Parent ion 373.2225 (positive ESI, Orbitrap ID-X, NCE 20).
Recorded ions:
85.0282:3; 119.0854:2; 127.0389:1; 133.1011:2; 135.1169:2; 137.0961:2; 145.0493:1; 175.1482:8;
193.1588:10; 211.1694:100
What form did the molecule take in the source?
[M+H]+
Neutral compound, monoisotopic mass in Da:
372.2148
Proposed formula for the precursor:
C19H33O7+
Fragment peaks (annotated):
211.1694 C13H23O2+, 193.1588 C13H21O+, 175.1482 C13H19+, 85.0282 C4H5O2+
Ion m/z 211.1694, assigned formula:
C13H23O2+
Neutral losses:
C6H10O5 (an anhydrohexose) to 211.1694, C6H12O6 (a hexose) to 193.1588
Which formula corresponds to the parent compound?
C19H32O7
Sum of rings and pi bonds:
4
What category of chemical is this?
Lipids and lipid-like molecules > Fatty Acyls > Fatty acyl glycosides
Anyone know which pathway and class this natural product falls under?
Terpenoids / Apocarotenoids / Megastigmanes
What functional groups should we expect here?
ketone; alcohol; glycoside
2D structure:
CC1=C(CCC(C)OC2OC(CO)C(O)C(O)C2O)C(C)(C)CCC1=O
Name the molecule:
Megastigm-5-en-4-one 9-glucoside
Literature-reported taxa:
Lamium album
